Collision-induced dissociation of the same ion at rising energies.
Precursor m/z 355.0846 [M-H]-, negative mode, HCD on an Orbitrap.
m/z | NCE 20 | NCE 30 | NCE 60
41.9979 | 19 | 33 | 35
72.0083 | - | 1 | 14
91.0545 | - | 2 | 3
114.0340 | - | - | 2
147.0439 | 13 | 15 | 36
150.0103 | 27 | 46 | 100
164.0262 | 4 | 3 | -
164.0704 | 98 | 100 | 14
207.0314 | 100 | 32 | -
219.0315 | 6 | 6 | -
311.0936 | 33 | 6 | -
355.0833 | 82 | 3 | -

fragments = 311.0936 C18H16ClN2O-; 207.0314 C10H8ClN2O-; 164.0704 C9H10NO2-; 41.9979 CNO-
formula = C19H17ClN2O3
class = Amino acids, peptides, and analogues
smiles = O=C(Cn1ccc2ccc(Cl)cc21)NC(Cc1ccccc1)C(=O)O
